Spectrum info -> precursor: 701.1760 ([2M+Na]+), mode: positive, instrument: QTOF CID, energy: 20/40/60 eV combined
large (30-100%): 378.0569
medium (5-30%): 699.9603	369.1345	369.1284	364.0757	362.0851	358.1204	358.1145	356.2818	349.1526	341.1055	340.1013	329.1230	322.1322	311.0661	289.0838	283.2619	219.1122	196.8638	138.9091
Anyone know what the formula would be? C17H11F2N5O. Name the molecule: 3-[(2,4-difluorophenyl)methyl]-7-phenyl-3H,4H,7H-pyrazolo[3,4-d][1,2,3]triazin-4-one. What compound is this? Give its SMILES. O=c1c2cnn(-c3ccccc3)c2nnn1Cc1ccc(F)cc1F.
